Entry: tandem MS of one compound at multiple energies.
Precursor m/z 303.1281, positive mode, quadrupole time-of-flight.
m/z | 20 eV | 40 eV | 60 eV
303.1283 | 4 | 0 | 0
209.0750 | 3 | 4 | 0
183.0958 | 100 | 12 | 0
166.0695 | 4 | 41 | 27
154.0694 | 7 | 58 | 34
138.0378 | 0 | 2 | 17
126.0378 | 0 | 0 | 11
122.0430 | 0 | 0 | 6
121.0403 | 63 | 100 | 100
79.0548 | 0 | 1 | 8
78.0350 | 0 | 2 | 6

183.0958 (C9H15N2S+) rules the low-energy spectrum, and 121.0403 (C6H5N2O+) rules the high-energy one.
Adduct	[M+H]+
Fragments	183.0958 C9H15N2S+, 166.0695 C9H12NS+, 154.0694 C8H12NS+, 138.0378 C7H8NS+, 126.0378 C6H8NS+, 121.0403 C6H5N2O+
Formula	C15H18N4OS
Smiles	O=C(NCCc1nc2c(s1)CCCC2)Nc1cccnc1
